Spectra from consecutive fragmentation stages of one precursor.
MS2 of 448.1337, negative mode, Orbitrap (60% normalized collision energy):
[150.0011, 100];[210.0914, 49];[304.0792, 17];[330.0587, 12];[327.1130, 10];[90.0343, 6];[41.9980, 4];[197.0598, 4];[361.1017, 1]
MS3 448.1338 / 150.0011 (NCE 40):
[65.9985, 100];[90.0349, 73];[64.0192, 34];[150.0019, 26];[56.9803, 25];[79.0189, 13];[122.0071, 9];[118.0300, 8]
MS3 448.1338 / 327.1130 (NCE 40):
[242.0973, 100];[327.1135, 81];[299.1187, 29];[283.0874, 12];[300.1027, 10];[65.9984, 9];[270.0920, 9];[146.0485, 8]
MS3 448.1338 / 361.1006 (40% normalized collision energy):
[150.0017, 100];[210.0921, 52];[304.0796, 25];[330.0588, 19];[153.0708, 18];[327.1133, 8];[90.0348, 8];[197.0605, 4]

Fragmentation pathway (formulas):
C24H22N3O4S-, minus C17H18N2O3 gives C7H4NOS-
C24H22N3O4S-, minus C3H5NO2 gives C21H17N2O2S-
1. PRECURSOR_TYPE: [M-H]-
2. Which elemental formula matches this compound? C24H23N3O4S
3. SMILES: CNC(=O)c1c(NC(=O)c2ccc(-c3ccccc3)cc2)sc2c1CCN(C(=O)OC)C2
